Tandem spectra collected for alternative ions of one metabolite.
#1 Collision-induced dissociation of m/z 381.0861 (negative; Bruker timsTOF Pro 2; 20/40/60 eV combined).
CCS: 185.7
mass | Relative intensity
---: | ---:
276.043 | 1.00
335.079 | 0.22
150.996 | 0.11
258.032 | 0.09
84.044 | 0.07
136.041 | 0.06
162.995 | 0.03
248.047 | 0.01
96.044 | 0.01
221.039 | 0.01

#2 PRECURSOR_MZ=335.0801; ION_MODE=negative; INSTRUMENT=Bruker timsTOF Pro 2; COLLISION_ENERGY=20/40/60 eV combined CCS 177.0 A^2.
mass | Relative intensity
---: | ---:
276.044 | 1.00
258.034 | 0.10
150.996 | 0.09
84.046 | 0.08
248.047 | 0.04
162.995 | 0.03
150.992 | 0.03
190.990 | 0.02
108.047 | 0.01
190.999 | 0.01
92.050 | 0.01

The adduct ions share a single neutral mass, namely 336.0879 from 381.0861 as [M+HCOO]-, 336.0874 from 335.0801 as [M-H]-.
Formula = C16H17ClN2O4
Fragments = from the [M-H]- precursor, 276.044 C14H11ClNO3-; 258.034 C14H9ClNO2-; 248.047 C13H11ClNO2-; 150.996 C8H4ClO-; 84.046 C4H6NO-
Smiles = c1cc(Cl)cc2cc(C(=O)N3CCCC(O)(CC(N)=O)C3)oc12
Name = 2-[1-(5-chloro-1-benzofuran-2-carbonyl)-3-hydroxypiperidin-3-yl]acetamide
